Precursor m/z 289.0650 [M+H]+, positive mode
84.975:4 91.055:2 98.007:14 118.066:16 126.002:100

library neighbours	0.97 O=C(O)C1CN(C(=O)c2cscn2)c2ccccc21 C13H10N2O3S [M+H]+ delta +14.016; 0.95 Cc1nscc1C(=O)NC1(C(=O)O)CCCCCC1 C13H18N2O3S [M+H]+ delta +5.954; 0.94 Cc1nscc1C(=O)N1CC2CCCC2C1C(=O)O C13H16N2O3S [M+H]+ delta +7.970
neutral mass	288.0569
formula	C14H12N2O3S
diagnostic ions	91.055 = benzyl/tropylium
groups	carboxylic acid; amide; benzene ring; thiazole
smiles	O=C(O)C1CN(C(=O)c2csc(C)n2)c2ccccc21
instrument	Bruker timsTOF Pro 2
collision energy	40 eV
